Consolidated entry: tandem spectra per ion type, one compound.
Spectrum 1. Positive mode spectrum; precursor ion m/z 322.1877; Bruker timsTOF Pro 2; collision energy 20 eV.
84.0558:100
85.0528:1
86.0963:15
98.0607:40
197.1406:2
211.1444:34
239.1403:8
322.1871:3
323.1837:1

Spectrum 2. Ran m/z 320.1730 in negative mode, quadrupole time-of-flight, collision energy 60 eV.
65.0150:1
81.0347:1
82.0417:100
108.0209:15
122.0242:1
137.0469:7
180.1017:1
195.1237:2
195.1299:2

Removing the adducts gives 321.1804 from 322.1877 as [M+H]+, 321.1803 from 320.1730 as [M-H]-.
Formula: C15H23N5O3
Fragments: from the [M+H]+ precursor, 239.1403 C12H19N2O3+; 211.1444 C11H19N2O2+; 98.0607 C5H8NO+; 86.0963 C5H12N+; 84.0558 C3H6N3+
Smiles: CC(C)CC(NC(=O)C1CCC(=O)N1C)C(=O)Nc1cc[nH]n1
Name: 4-methyl-2-[(1-methyl-5-oxopyrrolidin-2-yl)formamido]-N-(1H-pyrazol-3-yl)pentanamide
